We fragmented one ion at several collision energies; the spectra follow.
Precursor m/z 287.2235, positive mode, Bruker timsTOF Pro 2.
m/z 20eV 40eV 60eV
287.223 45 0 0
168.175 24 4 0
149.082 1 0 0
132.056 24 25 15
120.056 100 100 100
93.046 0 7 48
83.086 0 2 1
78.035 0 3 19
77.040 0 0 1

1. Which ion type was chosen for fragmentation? [M+H]+
2. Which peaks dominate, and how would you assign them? 168.175 C11H22N+; 132.056 C7H6N3+; 120.056 C6H6N3+
3. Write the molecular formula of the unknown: C17H26N4
4. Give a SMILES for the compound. CC(C)(C)C1CCC(NCc2nnc3ccccn23)CC1
